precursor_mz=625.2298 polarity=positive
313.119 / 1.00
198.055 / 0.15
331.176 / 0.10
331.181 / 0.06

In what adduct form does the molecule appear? [2M+H]+
What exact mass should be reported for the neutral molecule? 312.1110
Formula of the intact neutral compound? C17H16N2O4
Which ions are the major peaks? 313.119 C17H17N2O4+; 198.055 C12H8NO2+
In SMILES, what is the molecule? O=C(O)C1CCN(C(=O)c2ccccc2Oc2cccnc2)C1
MS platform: Bruker timsTOF Pro 2
Which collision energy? 40 eV
Collision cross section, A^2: 232.5
